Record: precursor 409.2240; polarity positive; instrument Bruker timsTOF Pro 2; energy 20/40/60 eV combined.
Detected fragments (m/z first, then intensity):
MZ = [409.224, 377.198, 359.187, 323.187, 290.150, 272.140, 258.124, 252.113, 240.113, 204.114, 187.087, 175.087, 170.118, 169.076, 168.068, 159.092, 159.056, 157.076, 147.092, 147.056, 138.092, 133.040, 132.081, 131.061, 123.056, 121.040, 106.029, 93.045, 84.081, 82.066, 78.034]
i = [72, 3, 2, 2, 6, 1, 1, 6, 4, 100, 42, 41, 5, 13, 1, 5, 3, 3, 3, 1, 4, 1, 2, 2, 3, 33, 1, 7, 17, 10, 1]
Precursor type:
[M+H]+
Determine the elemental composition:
C23H28N4O3
Structure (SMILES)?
c1cccc2c1N(C(=O)c1cccnc1NC1CCN(C(=O)CCOC)CC1)CC2
